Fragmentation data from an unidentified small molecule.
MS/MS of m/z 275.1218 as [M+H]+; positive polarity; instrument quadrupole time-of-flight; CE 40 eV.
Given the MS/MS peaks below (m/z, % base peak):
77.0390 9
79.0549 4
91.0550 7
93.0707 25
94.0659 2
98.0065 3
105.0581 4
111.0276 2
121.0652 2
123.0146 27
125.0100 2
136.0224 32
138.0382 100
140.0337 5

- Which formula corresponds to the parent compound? C15H18N2OS
- In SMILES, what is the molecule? O=C(NC(c1nccs1)C1CC1)C1CC2C=CC1C2
